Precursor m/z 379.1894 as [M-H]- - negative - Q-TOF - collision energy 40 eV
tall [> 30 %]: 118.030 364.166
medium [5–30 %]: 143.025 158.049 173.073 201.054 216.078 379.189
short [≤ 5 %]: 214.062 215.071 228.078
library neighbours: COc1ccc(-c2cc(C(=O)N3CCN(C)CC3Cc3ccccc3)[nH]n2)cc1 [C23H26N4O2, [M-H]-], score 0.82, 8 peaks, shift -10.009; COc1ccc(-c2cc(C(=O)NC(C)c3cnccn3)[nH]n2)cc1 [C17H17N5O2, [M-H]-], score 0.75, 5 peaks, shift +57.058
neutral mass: 380.1961
candidate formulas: C13H29F4N4O2P (+0.7 ppm), C20H24N6O2 (+1.6 ppm), C16H29FN2O7 (+2.1 ppm), C12H29ClN10S (-5.0 ppm); 63 CHNOPSFCl formulas within 10 ppm
formula: C20H24N6O2
neutral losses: CH3 (a methyl radical) to 364.166
rdbe: 12
groups: amide; methoxy; benzene ring; piperidine; pyrazole
smiles: CCn1cnnc1C1CCCN(C(=O)c2cc(-c3ccc(OC)cc3)n[nH]2)C1
